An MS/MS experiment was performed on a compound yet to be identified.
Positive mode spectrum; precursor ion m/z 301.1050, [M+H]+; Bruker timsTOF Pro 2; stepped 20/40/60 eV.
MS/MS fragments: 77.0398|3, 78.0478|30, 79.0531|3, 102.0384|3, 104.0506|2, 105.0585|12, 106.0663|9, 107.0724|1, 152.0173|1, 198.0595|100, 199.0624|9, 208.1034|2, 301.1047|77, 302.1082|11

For [M+H]+ the neutral molecule weighs 301.1050 - 1.0073 = 300.0977.
A 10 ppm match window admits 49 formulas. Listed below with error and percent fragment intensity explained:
C10H21FN2O3S2 -0.1 ppm, 92%
C8H15F3N6OS -1.0 ppm, 94%
C9H17FN2O8 +2.8 ppm, 90%
C13H20N2O2S2 +3.7 ppm, 94%
C8H13ClN10O +5.0 ppm, 92%
Candidate C13H20N2O2S2 preferred (+3.7 ppm, RDBE 5); candidates such as C8H15F3N6OS achieve the same coverage only with more heteroatom kinds.
Fragment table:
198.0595 C9H12NO2S+, loss of C4H9NS
106.0663 C7H8N+, loss of C6H13NO2S2
105.0585 C7H7N+, loss of C6H14NO2S2
102.0384 C4H8NS+, loss of C9H13NO2S
78.0478 C6H6+, loss of C7H15N2O2S2
Substructures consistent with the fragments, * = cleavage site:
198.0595 *Cc1cccc(NS(=O)(=O)CC)c1
106.0663 *Cc1cccc(N*)c1
105.0585 *Cc1cccc(N*)c1
102.0384 *N1CCSCC1
Conclusion: N-{3-[(thiomorpholin-4-yl)methyl]phenyl}ethane-1-sulfonamide, C13H20N2O2S2, CCS(=O)(=O)Nc1cccc(CN2CCSCC2)c1.
